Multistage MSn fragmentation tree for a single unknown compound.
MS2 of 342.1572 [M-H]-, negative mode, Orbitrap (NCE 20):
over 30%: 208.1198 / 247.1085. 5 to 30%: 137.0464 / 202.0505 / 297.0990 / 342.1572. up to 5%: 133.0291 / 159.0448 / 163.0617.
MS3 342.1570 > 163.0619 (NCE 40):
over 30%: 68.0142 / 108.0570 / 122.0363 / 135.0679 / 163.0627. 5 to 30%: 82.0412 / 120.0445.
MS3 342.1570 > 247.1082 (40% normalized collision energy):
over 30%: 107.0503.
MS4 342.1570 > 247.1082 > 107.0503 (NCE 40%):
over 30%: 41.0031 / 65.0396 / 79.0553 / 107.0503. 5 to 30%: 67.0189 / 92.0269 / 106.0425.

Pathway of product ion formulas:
C17H20N5O3- -(C10H13NO2)-> C7H7N4O-
C17H20N5O3- -(C4H5N3)-> C13H15N2O3- -(C6H8N2O2)-> C7H7O-
Empirical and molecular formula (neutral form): C17H21N5O3. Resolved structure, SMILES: Cc1nnc2n1CC(C(=O)N(C)C)N(C(=O)Cc1cccc(O)c1)C2.
